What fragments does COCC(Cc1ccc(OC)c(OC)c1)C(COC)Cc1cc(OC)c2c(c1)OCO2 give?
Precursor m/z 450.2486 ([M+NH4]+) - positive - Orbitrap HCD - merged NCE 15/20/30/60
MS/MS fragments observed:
# > 30 %
151.0755 [C9H11O2+], 165.0549 [C9H9O3+], 177.0914 [C11H13O2+], 369.1700 [C22H25O5+]
# 5–30 %
103.0541 [C8H7+], 107.0490 [C7H7O+], 131.0491 [C9H7O+], 146.0726 [C10H10O+], 163.0756 [C10H11O2+], 165.0912 [C10H13O2+], 175.0758 [C11H11O2+], 193.0864 [C11H13O3+], 339.1595 [C21H23O4+], 354.1470
# ≤ 5 %
121.0648 [C8H9O+], 351.1596 [C22H23O4+]
